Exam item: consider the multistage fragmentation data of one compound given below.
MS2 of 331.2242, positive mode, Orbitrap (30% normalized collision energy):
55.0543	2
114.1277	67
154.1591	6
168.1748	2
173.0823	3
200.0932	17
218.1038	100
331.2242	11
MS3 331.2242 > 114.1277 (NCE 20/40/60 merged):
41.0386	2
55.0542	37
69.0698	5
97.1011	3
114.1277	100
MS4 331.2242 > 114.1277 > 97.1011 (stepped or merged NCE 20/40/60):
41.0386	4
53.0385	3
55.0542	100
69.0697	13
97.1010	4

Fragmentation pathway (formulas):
C17H27N6O+ -(C10H11N5O)-> C7H16N+ -(H3N)-> C7H13+
Precursor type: [M+H]+. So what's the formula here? C17H26N6O. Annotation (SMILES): CC1CC(C)CN(C(C)(C)CNC(=O)c2ncnc3nc[nH]c23)C1.
